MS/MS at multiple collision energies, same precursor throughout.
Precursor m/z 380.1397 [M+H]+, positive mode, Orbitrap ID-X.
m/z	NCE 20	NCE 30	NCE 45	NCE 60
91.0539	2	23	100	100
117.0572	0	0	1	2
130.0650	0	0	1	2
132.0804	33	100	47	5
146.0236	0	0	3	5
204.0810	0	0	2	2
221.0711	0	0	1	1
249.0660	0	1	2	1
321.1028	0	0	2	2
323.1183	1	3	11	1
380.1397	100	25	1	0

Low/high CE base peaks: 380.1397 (C24H18N3O2+) / 91.0539 (C7H7+).
{"formula": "C24H17N3O2", "smiles": "CN1C(=O)c2ccccc2-n2c(nc3ccccc3c2=O)C1=Cc1ccccc1", "name": "Benzomalvin B", "main_family": "Trichocomaceae"}
